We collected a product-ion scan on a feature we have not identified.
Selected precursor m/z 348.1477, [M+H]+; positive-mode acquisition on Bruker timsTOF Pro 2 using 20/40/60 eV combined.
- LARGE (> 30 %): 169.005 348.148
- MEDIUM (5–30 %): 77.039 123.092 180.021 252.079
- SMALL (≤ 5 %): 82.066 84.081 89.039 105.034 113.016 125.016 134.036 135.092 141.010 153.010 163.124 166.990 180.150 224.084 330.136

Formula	C18H22ClN3O2
Smiles	CCn1cc(C2CCN(Cc3c(Cl)cccc3C(=O)O)CC2)cn1
Name	3-chloro-2-{[4-(1-ethyl-1H-pyrazol-4-yl)piperidin-1-yl]methyl}benzoic acid
